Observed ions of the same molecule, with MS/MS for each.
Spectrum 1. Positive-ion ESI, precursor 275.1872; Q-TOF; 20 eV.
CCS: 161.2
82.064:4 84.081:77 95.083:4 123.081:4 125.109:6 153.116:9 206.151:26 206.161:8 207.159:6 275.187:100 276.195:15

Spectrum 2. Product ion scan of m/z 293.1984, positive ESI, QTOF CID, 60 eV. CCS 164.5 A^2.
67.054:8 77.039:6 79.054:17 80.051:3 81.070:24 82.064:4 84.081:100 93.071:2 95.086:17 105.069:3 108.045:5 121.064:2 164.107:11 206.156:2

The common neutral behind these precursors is 292.1905 from 275.1872 as [M+H-H2O]+; 292.1911 from 293.1984 as [M+H]+.
Write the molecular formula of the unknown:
C15H24N4O2
What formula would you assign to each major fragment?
from the [M+H]+ precursor, 164.107 C10H14NO+, 95.086 C7H11+, 84.081 C5H10N+, 81.070 C6H9+, 79.054 C6H7+
Tentative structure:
O=C(CC1CCCCC1O)N1CCCC(n2ccnn2)C1
